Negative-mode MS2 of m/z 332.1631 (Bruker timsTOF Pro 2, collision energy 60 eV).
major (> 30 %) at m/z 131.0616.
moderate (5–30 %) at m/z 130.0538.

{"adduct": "[M-H]-", "neutral_mass": "333.1702", "formula": "C18H19N7", "precursor_ion": "C18H18N7-", "fragments": "131.0616 C8H7N2-, 130.0538 C8H6N2-", "smiles": "Cc1ccn(-c2ccc(NCCn3c(C)nc4ccccc43)nn2)n1"}
